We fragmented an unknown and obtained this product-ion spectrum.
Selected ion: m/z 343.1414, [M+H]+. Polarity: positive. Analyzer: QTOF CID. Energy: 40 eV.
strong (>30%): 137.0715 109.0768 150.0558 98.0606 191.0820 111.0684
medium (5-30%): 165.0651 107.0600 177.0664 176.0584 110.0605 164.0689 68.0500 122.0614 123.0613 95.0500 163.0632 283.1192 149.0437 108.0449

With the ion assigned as [M+H]+, the free molecule has mass 343.1414 - 1.0073 = 342.1341.
Note: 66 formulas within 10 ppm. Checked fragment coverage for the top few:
C14H19FN4O5 +0.5 ppm, 100%
C15H23N2O5P -1.0 ppm, 98%
C15H15FN8O -3.4 ppm, 100%
C17H18N4O4 +3.9 ppm, 98%
Parsimony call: C17H18N4O4 (+3.9 ppm, RDBE 11) beats C14H19FN4O5, which covers the fragments equally but needs more heteroatom kinds.
Fragment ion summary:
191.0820 C10H11N2O2+, loss of C7H8N2O2
165.0651 C8H9N2O2+, loss of C9H10N2O2
137.0715 C7H9N2O+, loss of C10H10N2O3
109.0768 C6H9N2+, loss of C11H10N2O4
107.0600 C6H7N2+, loss of C11H12N2O4
Each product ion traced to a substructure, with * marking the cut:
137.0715 *Cn1cnc(C)c(C)c1=O
Match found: C17H18N4O4 / n1oc(Cn2cnc(C)c(C)c2=O)nc1-c1ccc(OC)cc1OC
